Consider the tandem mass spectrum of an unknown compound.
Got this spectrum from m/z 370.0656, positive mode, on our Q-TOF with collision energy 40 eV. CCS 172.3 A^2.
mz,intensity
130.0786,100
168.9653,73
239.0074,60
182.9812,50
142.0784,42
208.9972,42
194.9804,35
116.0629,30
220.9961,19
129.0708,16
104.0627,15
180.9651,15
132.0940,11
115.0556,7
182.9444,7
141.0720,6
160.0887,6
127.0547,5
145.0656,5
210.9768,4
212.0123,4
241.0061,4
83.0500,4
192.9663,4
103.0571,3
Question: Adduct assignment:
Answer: [M+H]+
Question: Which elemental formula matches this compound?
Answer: C16H20BrNO4
Question: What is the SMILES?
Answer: CN(CCC(=O)O)C(=O)C1(c2cccc(Br)c2)CCOCC1
